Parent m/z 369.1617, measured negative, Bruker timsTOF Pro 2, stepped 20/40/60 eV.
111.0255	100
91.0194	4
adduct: [M-H]-
candidate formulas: C21H23FN2O3 (-0.8 ppm), C12H28FN6O2PS (-7.1 ppm), C14H26N8S2 (-8.7 ppm); 74 CHNOPSFCl formulas within 10 ppm
formula: C21H23FN2O3
precursor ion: C21H22FN2O3-
smiles: O=C(CCCOc1ccc(F)cc1)Nc1ccc(C(=O)N2CCCC2)cc1
